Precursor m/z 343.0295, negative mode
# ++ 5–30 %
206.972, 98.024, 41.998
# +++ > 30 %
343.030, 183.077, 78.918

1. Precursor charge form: [M-H]-
2. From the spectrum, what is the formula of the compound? C13H17BrN2O4
3. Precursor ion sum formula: C13H16BrN2O4-
4. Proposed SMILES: Cc1cc(C(=O)NCC(O)CN2CCCC2=O)oc1Br
5. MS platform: Orbitrap ID-X
6. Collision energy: NCE 20
